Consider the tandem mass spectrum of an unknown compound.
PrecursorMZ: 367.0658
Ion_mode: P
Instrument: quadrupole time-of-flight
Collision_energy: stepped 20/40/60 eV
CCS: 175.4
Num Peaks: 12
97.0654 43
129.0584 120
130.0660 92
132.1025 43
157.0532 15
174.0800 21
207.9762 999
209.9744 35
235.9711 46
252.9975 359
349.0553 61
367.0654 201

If [M+H]+ is correct, the neutral compound is 367.0658 - 1.0073 = 366.0585 Da.
Elemental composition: C16H19BrN2O3, +1.7 ppm, RDBE 8.
What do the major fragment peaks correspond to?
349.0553 C16H18BrN2O2+, loss of water (H2O)
252.9975 C10H10BrN2O+, loss of C6H10O2
207.9762 C9H7BrN+, loss of C7H13NO3
130.0660 C9H8N+, loss of C7H12BrNO3; indolylmethyl (quinolinium)
129.0584 C9H7N+, loss of C7H13BrNO3
Suggested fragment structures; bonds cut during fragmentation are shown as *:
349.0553 *CC1(NC(=O)Cc2c[nH]c3cc(Br)ccc23)CCOCC1
252.9975 *NC(=O)Cc1c[nH]c2cc(Br)ccc12
207.9762 *Cc1c[nH]c2cc(Br)ccc12
130.0660 *Cc1c[nH]c2cc(*)ccc12
The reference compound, O=C(Cc1c[nH]c2cc(Br)ccc12)NC1(CO)CCOCC1, has the formula C16H19BrN2O3.
